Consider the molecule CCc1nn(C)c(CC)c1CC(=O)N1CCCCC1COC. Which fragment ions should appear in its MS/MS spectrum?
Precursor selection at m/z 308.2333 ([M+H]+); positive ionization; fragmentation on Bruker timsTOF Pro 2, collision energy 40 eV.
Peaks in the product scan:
151.124 100 C9H15N2+
123.092 7 C7H11N2+
98.097 5 C6H12N+
130.123 4 C7H16NO+
179.119 2 C10H15N2O+
Collision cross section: 178.2
